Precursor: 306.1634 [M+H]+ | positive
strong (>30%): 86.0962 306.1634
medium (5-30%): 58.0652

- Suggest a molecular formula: C16H23N3OS
- RDB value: 7
- Structural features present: amide, tertiary amine, nitrile, thiophene
- Annotated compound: N-(3-cyano-5,6,7,8-tetrahydro-4H-cyclohepta[b]thien-2-yl)-2-(diethylamino)acetamide
- Structure, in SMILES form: C(=O)(CN(CC)CC)Nc1sc2c(c1C#N)CCCCC2
- MS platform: Orbitrap ID-X
- Which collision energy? stepped or merged NCE 20/30/60
